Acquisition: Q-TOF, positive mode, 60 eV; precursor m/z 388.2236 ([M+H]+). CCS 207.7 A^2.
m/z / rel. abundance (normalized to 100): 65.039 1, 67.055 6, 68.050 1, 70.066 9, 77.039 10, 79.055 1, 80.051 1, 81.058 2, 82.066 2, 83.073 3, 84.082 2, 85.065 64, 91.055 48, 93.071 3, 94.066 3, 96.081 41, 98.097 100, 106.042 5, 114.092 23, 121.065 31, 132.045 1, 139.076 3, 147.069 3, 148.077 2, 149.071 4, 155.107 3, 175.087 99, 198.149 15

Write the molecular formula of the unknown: C21H29N3O4. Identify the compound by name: 1-{[3-(3-methoxy-4-methylphenyl)-1,2,4-oxadiazol-5-yl]methyl}-4-[(oxolan-2-yl)methoxy]piperidine. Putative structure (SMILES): c1cc(C)c(OC)cc1-c1noc(CN2CCC(OCC3CCCO3)CC2)n1.
